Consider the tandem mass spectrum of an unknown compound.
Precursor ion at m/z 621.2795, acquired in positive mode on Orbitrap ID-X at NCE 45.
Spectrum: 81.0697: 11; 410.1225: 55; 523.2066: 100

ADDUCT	[M+H]+
FORMULA	C33H35F3N6O3
SMILES	CC(C)CCNC(=O)c1ccc2c(c1)nc(Nc1n[nH]c3ccc(-c4ccccc4OC(F)(F)F)cc13)n2C1CCC(O)CC1
NAME	IRAK inhibitor 4
